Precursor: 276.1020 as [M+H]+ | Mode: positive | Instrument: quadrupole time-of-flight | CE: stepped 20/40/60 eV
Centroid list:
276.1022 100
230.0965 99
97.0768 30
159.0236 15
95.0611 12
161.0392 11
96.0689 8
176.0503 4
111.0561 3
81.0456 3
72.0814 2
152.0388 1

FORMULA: C10H17N3O4S
SMILES: Cc1cnn(C)c1S(=O)(=O)NC(C(=O)O)C(C)C
